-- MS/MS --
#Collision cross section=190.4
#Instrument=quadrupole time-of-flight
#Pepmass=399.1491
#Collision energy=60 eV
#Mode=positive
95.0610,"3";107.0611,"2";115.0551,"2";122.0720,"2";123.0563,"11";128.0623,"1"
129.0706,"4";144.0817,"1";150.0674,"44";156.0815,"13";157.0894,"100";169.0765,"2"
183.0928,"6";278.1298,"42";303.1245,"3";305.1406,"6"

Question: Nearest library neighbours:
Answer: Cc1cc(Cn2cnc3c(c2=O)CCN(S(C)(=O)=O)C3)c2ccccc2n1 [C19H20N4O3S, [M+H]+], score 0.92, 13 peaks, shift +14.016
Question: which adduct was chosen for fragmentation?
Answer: [M+H]+
Question: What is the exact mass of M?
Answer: 398.1413
Question: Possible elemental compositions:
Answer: C20H22N4O3S (+1.4 ppm), C11H22F4N4O7 (-1.6 ppm), C17H23F5N2OS (-8.3 ppm); 144 CHNOPSFCl formulas within 10 ppm
Question: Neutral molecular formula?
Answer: C20H22N4O3S
Question: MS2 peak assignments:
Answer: 278.1298 C17H16N3O+, 157.0894 C11H11N+, 156.0815 C11H10N+, 150.0674 C7H8N3O+, 123.0563 C6H7N2O+
Question: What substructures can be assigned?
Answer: sulfonamide; benzene ring; pyridine; pyrimidine
Question: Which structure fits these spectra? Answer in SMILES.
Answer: CCS(=O)(=O)N1CCc2c(ncn(Cc3cc(C)nc4ccccc34)c2=O)C1
